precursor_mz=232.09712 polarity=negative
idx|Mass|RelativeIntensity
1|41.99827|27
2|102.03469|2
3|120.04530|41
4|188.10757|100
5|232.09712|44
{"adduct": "[M-H]-", "neutral_mass": "233.1052", "candidate_formulas": "C11H17F2NS (-2.5 ppm), C6H12FN7O2 (+3.2 ppm), C13H15NO3 (-3.4 ppm); 6 CHNOPSFCl formulas within 5 ppm", "formula": "C13H15NO3", "smiles": "O=C(O)C1CCCN(C(=O)c2ccccc2)C1", "instrument": "Orbitrap ID-X, MSn scans merged into one pseudo-MS2", "collision_energy": "merged NCE 20/30/40/60"}
